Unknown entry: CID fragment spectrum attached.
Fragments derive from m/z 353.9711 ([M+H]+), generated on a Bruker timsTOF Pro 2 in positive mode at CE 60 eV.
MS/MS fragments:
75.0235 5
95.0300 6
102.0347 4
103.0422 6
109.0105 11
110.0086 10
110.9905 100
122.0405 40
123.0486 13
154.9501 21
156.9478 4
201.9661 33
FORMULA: C13H9BrFN3OS
SMILES: Fc1cccc(Br)c1NCc1nnc(-c2cccs2)o1
